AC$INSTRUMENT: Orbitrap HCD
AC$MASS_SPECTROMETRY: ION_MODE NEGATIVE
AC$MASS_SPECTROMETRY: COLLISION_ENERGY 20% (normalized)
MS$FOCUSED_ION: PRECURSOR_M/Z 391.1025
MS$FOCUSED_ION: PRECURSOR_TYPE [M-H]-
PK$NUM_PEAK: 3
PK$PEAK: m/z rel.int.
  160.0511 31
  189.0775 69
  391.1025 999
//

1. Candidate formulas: C18H15F3N4O3 (+0.4 ppm), C26H17ClN2 (+4.5 ppm), C13H24ClF2N2O5P (+4.7 ppm), C18H18ClF5N2 (+4.9 ppm); 89 CHNOPSFCl formulas within 5 ppm
2. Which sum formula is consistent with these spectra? C18H15F3N4O3
3. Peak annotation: 189.0775 C9H9N4O-; 160.0511 C8H6N3O-
4. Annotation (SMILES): n12[nH]ccc1nc1c(c2=O)CN(C(=O)Cc2ccc(OC(F)(F)F)cc2)CC1
